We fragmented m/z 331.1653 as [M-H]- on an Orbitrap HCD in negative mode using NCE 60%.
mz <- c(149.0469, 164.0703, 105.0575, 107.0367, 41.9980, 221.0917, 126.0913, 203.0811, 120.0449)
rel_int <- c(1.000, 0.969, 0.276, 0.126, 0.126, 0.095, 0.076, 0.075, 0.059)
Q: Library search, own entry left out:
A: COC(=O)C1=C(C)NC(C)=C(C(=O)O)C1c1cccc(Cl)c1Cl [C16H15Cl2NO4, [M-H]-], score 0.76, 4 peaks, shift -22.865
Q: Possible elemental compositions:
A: C13H25ClN6O2 (-0.5 ppm), C14H28F3O3P (-0.7 ppm), C18H27ClF2O (+2.2 ppm), C18H24N2O4 (-3.1 ppm), C10H26ClFN6O3 (-4.0 ppm); 18 CHNOPSFCl formulas within 5 ppm
Q: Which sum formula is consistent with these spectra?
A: C18H24N2O4
Q: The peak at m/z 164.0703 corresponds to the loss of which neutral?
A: C9H13NO2
Q: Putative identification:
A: Methyl 4-(2-(cyclohexanecarboxamido)acetamido)-3-methylbenzoate
Q: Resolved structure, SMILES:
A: COC(=O)c1ccc(NC(=O)CNC(=O)C2CCCCC2)c(C)c1
